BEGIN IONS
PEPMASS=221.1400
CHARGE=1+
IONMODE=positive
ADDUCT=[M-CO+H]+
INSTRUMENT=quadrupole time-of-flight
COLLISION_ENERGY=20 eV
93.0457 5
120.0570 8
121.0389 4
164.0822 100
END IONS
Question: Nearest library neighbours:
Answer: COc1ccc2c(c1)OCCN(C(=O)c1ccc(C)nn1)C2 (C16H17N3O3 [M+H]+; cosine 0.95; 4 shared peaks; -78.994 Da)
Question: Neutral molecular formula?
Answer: C12H16N4O2
Question: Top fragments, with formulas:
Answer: 164.0822 C8H10N3O+, 121.0389 C6H5N2O+, 120.0570 C6H6N3+, 93.0457 C5H5N2+
Question: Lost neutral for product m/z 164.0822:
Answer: C3H7N
Question: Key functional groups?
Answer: amide; lactam; pyridine; piperazine
Question: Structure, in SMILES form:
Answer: CCC1C(=O)NCCN1C(=O)c1cccc(N)n1
